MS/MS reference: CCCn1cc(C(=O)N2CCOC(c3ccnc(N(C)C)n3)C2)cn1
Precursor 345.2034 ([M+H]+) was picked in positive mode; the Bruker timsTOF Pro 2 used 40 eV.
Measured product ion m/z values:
Mass | height | assignment
95.025 | 583 | C4H3N2O+
124.087 | 27 | C6H10N3+
137.071 | 999 | C7H9N2O+
138.069 | 207 | 
148.088 | 22 | C8H10N3+
166.098 | 428 | C8H12N3O+
180.114 | 585 | C9H14N3O+
